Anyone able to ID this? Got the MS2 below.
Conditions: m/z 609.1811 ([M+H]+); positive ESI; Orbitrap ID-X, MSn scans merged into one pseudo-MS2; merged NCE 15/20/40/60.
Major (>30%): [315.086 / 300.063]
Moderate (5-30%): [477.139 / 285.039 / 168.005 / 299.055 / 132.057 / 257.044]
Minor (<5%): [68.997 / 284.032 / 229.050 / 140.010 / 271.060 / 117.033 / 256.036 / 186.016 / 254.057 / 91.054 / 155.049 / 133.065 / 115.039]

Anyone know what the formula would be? C28H32O15
Natural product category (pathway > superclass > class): Shikimates and Phenylpropanoids; Isoflavonoids; Isoflavones
Identify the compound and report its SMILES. COc1ccc(-c2coc3cc(OC4OC(COC5OCC(O)C(O)C5O)C(O)C(O)C4O)c(OC)c(O)c3c2=O)cc1
Identify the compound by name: Kakkalide
Where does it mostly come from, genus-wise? Pueraria
